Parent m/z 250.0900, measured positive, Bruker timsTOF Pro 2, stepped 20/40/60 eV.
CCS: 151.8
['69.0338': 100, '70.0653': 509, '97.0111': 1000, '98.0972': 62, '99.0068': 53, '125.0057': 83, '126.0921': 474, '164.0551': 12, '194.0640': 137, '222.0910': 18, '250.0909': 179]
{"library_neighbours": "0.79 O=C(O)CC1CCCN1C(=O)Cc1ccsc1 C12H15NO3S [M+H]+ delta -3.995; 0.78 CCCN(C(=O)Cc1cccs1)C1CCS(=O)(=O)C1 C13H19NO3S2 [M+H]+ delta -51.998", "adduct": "[M+H-H2O]+", "formula": "C13H17NO3S", "fragments": "194.0640 C10H12NOS+, 126.0921 C7H12NO+, 125.0057 C6H5OS+, 98.0972 C6H12N+, 97.0111 C5H5S+, 70.0653 C4H8N+, 69.0338 C4H5O+", "smiles": "c1(CC(=O)N(CC(C)C(=O)O)C2CC2)ccsc1", "name": "3-[N-cyclopropyl-2-(thiophen-3-yl)acetamido]-2-methylpropanoic acid"}
